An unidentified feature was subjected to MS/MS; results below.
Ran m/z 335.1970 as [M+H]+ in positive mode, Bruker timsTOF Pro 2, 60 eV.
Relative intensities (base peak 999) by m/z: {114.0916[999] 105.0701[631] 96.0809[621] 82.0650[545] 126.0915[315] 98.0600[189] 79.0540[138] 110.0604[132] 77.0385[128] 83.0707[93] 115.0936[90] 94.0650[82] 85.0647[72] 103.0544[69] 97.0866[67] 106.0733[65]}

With [M+H]+ as the ion type, we get M = 335.1970 - 1.0073 = 334.1897.
Mass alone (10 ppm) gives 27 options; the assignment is C18H26N2O4, error +1.4 ppm, RDBE 7.
My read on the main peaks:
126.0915 C7H12NO+, loss of C11H15NO3
114.0916 C6H12NO+, loss of C12H15NO3
110.0604 C6H8NO+, loss of C12H19NO3
105.0701 C8H9+, loss of C10H18N2O4
98.0600 C5H8NO+, loss of C13H19NO3
96.0809 C6H10N+, loss of C12H17NO4
82.0650 C5H8N+, loss of C13H19NO4
79.0540 C6H7+, loss of C12H20N2O4
77.0385 C6H5+, loss of C12H22N2O4; phenyl
Substructures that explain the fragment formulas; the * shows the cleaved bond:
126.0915 *CN1CCCC1(*)COC
114.0916 *N1CCCC1(*)COC
110.0604 *N1CCCC1(*)COC
105.0701 *Cc1ccccc1C
Answer: C18H26N2O4, COCC1(C(=O)O)CCCN1CC(=O)N(C)Cc1ccccc1C
